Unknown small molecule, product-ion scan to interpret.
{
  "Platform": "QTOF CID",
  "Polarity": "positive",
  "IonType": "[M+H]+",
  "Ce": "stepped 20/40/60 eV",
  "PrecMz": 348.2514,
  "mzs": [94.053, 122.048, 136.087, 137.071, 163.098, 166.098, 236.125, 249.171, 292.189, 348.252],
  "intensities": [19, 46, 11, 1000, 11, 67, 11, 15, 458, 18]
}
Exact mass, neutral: 347.2434. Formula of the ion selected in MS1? C17H30N7O+. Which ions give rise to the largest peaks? 292.189 C13H22N7O+, 166.098 C8H12N3O+, 137.071 C7H9N2O+, 122.048 C4H4N5+. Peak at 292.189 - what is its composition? C13H22N7O+. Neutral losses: C4H8 (butene) to 292.189. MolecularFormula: C17H29N7O. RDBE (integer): 7. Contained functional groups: amide, pyrazole. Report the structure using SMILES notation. c1(C(=O)NCc2nnnn2CCCC)cc(C(C)C)n(C(C)(C)C)n1.
